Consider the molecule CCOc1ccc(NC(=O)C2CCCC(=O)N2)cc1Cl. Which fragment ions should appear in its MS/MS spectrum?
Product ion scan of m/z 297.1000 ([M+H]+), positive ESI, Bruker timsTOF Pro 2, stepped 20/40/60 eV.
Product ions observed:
[98.060, 100];[297.100, 12];[70.066, 6];[172.053, 5];[109.053, 2]
